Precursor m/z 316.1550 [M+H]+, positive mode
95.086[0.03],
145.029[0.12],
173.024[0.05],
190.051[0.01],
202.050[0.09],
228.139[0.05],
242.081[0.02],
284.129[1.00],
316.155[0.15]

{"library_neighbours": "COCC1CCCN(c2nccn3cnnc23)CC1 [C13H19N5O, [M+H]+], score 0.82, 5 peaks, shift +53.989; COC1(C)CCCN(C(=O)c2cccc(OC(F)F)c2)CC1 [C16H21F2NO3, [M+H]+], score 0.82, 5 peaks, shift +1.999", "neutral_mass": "315.1471", "formula": "C18H21NO4", "fragments": "284.129 C17H18NO3+, 228.139 C15H18NO+, 202.050 C11H8NO3+, 173.024 C10H5O3+, 145.029 C9H5O2+", "smiles": "COC1CCN(C(=O)c2cc3ccccc3c(=O)o2)CC1(C)C", "instrument": "Bruker timsTOF Pro 2", "collision_energy": "20 eV", "ccs": "174.6"}
